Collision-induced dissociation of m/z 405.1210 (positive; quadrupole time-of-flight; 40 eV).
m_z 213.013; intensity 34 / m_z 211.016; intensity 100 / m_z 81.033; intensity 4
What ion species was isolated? [M+H]+. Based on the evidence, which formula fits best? C20H21ClN2O5. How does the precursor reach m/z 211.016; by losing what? C10H14N2O2. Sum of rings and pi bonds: 11. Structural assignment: O=C(NCc1ccco1)C1CCCN1C(=O)c1cc(Cl)c2c(c1)OCCCO2.
